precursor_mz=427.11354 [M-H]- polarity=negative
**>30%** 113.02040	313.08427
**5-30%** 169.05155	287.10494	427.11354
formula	C23H14F2N6O
fragments	313.08427 C17H9N6O-, 287.10494 C16H11N6-, 113.02040 C6H3F2-
smiles	O=C(Nc1cccc(-c2ccc3nnc(-c4ccncc4)n3n2)c1)c1c(F)cccc1F
instrument	Orbitrap ID-X
collision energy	NCE 20
